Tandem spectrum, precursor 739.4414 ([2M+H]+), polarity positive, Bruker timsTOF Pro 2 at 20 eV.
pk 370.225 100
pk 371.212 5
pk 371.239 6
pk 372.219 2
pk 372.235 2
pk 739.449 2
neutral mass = 369.2165
formula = C20H27N5O2
